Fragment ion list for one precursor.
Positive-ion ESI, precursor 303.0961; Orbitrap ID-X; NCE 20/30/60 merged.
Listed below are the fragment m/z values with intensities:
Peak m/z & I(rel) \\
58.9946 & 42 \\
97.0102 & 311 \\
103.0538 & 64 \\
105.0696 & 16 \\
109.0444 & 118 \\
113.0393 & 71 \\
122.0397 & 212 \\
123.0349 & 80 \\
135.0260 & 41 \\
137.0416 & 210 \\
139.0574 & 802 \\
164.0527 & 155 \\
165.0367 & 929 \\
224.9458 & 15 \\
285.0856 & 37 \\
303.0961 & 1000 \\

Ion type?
[M+H]+
Q: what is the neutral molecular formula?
C16H15FN2OS
Substructure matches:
amide; benzene ring; thiophene; aryl fluoride
Resolved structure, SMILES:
O=C(NN=Cc1cccc(F)c1)c1csc2c1CCCC2
